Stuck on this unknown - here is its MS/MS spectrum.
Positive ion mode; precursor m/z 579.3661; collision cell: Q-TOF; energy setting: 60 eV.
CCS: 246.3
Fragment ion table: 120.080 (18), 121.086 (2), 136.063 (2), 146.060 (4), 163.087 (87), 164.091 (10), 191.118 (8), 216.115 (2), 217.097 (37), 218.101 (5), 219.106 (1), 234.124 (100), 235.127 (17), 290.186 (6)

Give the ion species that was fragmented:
[2M+H]+
Parent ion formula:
C32H47N6O4+
m/z 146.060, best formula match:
C9H8NO+
Elemental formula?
C16H23N3O2
Any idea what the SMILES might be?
CN1CCC(Nc2ccc(C(=O)NC(C)(C)C)cc2)C1=O
